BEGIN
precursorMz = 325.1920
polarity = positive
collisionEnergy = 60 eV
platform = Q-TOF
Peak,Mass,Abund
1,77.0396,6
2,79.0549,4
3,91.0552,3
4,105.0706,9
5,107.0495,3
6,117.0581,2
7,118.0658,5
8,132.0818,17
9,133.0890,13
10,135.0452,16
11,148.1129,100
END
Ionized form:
[M+H]+
Assigned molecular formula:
C20H24N2O2
Resolved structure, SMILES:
OC(=O)c1cccc(CN2CCN(c3cccc(C)c3C)CC2)c1
